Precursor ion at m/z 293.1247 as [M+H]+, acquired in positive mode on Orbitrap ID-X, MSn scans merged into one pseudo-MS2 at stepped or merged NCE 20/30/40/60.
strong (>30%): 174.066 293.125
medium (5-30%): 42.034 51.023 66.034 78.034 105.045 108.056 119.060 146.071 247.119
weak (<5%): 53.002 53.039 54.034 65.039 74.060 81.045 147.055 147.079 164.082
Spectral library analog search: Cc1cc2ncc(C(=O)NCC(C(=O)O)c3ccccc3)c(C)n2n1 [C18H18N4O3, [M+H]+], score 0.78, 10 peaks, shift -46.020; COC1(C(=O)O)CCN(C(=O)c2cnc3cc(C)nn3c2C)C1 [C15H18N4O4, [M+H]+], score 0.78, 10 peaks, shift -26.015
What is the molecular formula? C13H16N4O4
Canonical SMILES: Cc1cc2ncc(C(=O)NCC(C)(O)C(=O)O)c(C)n2n1
